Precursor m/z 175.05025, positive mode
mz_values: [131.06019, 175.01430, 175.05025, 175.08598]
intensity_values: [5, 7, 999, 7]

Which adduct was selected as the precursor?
[M+H]+
Molecular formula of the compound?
C9H6N2O2
Ring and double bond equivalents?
8
Instrument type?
Orbitrap ID-X
CE:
NCE 20
